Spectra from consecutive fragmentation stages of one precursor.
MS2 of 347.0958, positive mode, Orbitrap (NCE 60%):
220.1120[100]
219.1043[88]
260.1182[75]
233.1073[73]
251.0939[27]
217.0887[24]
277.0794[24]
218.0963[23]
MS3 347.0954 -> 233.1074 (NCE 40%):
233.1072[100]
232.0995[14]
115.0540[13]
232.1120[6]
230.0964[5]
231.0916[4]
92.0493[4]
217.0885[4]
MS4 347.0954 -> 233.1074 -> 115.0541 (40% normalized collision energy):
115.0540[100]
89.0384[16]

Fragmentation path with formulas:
C19H15N4OS+ -(C3H2N2OS)-> C16H13N2+
ADDUCT: [M+H]+
FORMULA: C19H14N4OS
SMILES: Cc1ccccc1-c1cc(C(=O)Nc2nncs2)c2ccccc2n1
